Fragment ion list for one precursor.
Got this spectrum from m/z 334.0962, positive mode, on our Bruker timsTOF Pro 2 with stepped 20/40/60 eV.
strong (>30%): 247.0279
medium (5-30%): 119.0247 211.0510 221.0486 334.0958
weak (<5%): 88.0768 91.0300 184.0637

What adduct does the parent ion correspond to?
[M+H]+
Predicted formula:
C16H16ClN3O3
SMILES:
O=C(Nc1ccnc(Oc2ccccc2Cl)c1)N1CCC1CO
